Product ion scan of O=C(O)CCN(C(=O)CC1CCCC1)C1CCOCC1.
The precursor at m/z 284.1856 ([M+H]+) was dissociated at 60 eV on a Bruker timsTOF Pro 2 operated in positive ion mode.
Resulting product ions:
**LARGE** 102.0549,83.0860
**MEDIUM** 85.0647,84.0438
CCS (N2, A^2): 165.8
